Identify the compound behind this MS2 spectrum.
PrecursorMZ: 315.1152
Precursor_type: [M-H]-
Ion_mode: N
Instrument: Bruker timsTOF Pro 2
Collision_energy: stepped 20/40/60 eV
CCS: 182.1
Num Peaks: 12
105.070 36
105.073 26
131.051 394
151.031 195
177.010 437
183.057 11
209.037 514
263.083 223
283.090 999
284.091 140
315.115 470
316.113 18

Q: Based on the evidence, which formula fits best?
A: C17H17FN2O3
Q: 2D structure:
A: COC(=O)Nc1cc(NC(=O)Cc2ccc(C)cc2)ccc1F
